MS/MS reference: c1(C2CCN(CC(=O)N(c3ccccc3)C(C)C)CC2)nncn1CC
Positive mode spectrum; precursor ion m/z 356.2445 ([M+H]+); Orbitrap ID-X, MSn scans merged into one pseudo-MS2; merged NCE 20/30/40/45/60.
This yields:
356.2445 (29, C20H30N5O+), 193.1448 (35, C10H17N4+), 96.0805 (100, C6H10N+), 94.0650 (4, C6H8N+), 81.0571 (2, C5H7N+), 80.0493 (2, C5H6N+), 42.0338 (2, C2H4N+)
